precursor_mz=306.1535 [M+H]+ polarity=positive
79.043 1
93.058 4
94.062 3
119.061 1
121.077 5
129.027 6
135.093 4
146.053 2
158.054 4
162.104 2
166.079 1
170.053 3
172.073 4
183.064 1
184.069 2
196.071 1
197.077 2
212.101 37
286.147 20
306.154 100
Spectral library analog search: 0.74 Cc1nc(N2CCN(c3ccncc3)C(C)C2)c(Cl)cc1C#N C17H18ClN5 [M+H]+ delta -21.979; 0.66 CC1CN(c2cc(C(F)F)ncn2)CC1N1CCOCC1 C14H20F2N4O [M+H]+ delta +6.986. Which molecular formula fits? C15H17F2N5. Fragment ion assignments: 286.147 C15H17FN5+; 212.101 C10H12F2N3+; 129.027 C5H3F2N2+. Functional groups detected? pyridine; piperazine; pyrimidine. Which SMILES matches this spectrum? CC1CN(c2ncc(C(F)F)cn2)CCN1c1ccncc1. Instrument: Bruker timsTOF Pro 2. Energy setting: stepped 20/40/60 eV. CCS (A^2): 173.5.
